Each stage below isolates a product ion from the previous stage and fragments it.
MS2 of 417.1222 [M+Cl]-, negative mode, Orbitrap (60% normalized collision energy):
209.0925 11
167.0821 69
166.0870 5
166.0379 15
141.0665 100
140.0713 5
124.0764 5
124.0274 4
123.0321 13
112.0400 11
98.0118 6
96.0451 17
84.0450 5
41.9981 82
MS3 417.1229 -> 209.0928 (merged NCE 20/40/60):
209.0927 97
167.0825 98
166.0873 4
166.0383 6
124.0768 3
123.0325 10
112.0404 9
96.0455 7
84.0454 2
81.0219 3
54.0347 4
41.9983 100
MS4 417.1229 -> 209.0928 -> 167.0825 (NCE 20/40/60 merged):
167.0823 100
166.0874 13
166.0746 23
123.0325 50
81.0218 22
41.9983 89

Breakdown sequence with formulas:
C18H23ClFN2O6- -(C8H10ClFO3)-> C10H13N2O3- -(C2H2O)-> C8H11N2O2-
1. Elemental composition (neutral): C18H23FN2O6
2. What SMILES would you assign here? C(=O)(NC(CC(=O)O)C(=O)CF)C(NC(=O)OCc1ccccc1)C(C)C
